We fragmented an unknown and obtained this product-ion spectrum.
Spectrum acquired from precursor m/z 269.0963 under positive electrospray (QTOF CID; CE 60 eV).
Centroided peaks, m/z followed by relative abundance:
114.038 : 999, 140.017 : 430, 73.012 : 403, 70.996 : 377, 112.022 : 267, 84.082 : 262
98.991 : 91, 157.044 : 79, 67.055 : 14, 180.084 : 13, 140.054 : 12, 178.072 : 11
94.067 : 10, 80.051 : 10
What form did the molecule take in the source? [M+H]+. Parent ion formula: C12H17N2O3S+. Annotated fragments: 140.017 C6H6NOS+; 114.038 C5H8NS+; 112.022 C5H6NS+. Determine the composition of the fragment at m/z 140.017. C6H6NOS+. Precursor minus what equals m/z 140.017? C6H11NO2. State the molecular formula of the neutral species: C12H16N2O3S. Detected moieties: carboxylic acid; amide; thiazole. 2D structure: O=C(O)C1(NC(=O)c2sc(C)nc2C)CCCC1.
